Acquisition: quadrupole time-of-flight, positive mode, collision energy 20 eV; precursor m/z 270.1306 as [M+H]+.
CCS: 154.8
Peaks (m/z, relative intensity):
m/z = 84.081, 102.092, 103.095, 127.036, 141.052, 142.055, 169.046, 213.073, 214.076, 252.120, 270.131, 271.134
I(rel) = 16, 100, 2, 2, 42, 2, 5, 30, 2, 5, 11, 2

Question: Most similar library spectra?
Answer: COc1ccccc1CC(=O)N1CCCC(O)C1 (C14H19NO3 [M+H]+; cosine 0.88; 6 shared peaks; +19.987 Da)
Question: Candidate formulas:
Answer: C14H17F2NO2 (+2.2 ppm), C8H19N3O7 (+3.8 ppm), C7H20N5O4P (-7.3 ppm), C9H20FN3O3S (+8.9 ppm); 16 CHNOPSFCl formulas within 10 ppm
Question: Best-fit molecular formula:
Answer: C14H17F2NO2
Question: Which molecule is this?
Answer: N-cyclopropyl-3-(2,6-difluorophenyl)-N-(2-hydroxyethyl)propanamide
Question: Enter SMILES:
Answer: O=C(CCc1c(F)cccc1F)N(CCO)C1CC1
